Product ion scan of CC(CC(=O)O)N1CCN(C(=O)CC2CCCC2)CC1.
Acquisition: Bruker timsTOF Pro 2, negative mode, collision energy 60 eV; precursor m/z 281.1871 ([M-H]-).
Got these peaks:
- 5-30%: 152.1079 [C9H14NO-],126.0932 [C7H12NO-],125.0966 [C8H13O-],110.0602 [C6H8NO-]
- >30%: 140.1064 [C8H14NO-],109.0659 [C7H9O-]
CCS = 177.6
